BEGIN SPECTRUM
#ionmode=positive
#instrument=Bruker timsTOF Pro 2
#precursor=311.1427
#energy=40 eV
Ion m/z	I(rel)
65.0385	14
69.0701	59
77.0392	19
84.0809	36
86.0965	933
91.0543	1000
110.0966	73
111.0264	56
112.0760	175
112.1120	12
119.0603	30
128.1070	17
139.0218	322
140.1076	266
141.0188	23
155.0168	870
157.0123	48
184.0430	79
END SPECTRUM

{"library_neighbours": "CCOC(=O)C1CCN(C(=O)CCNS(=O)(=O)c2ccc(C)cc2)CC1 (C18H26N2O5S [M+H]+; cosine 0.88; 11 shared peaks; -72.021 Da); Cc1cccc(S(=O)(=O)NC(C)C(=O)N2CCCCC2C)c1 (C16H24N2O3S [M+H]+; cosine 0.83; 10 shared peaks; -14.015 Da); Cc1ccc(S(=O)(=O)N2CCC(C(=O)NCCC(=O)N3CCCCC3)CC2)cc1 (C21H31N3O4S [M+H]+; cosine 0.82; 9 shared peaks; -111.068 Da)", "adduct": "[M+H]+", "formula": "C15H22N2O3S", "fragments": "155.0168 C7H7O2S+, 91.0543 C7H7+, 86.0965 C5H12N+", "name": "4-methyl-N-[3-oxo-3-(piperidin-1-yl)propyl]benzene-1-sulfonamide", "smiles": "C1CCCCN1C(=O)CCNS(=O)(=O)c1ccc(C)cc1"}
